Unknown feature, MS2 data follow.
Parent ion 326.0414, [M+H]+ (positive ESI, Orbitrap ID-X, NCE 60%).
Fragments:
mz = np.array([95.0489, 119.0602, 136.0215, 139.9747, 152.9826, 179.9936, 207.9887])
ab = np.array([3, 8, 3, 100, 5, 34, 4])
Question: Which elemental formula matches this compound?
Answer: C16H11N3OS2
Question: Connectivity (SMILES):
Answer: c1ccc(-c2noc(Cc3nc(-c4cccs4)cs3)n2)cc1
